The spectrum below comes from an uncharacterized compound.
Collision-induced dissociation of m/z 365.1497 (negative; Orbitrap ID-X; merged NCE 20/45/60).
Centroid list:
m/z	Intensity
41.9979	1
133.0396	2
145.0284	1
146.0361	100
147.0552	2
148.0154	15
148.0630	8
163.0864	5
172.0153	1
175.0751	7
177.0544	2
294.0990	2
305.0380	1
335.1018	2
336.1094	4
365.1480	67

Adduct [M-H]- -> M = 365.1497 + 1.0073 = 366.1570 Da
38 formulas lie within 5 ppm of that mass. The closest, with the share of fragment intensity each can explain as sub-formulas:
C15H23N6O3P +0.1 ppm, 96%
C14H19FN8O3 +1.5 ppm, 96%
C11H20F2N8O4 -1.6 ppm, 97%
C21H22N2O4 -2.7 ppm, 99%
C12H24FN6O4P -3.0 ppm, 97%
Fragment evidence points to C21H22N2O4; deviation -2.7 ppm, 12 rings plus double bonds.
My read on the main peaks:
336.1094 C19H16N2O4-, loss of C2H5
175.0751 C11H11O2-, loss of C10H10N2O2
163.0864 C9H11N2O-, loss of C12H10O3
146.0361 C9H6O2-, loss of C12H15N2O2
Class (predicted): Benzene and substituted derivatives / Anilides
Final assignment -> 5-ETHOXY-2-METHYL-N-[4-(N-METHYLACETAMIDO)PHENYL]-1-BENZOFURAN-3-CARBOXAMIDE, C21H22N2O4, CCOc1ccc2oc(C)c(C(=O)Nc3ccc(N(C)C(C)=O)cc3)c2c1
